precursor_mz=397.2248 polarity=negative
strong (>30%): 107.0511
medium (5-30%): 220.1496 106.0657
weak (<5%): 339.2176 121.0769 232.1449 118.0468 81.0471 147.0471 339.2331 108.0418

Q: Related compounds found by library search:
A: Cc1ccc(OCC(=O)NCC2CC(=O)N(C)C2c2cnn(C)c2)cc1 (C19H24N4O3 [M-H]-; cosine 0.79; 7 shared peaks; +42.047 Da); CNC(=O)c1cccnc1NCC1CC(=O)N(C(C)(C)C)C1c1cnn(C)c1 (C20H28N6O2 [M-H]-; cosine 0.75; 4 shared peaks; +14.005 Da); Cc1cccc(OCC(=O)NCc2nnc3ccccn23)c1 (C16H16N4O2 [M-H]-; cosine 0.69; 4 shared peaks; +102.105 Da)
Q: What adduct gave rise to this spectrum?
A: [M-H]-
Q: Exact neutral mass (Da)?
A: 398.2318
Q: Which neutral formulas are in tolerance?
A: C22H30N4O3 (+0.7 ppm), C18H34F3N2O2P (+2.7 ppm), C20H35N2O4P (-3.4 ppm); 59 CHNOPSFCl formulas within 10 ppm
Q: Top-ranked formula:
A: C22H30N4O3
Q: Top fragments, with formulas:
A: 339.2176 C20H27N4O-; 232.1449 C13H18N3O-; 121.0769 C7H9N2-; 107.0511 C7H7O-; 106.0657 C7H8N-
Q: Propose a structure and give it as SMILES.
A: Cc1ccccc1OCC(=O)NCC1CC(=O)N(C(C)(C)C)C1c1cnn(C)c1
Q: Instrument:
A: Bruker timsTOF Pro 2
Q: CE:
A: 40 eV
Q: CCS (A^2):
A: 194.8
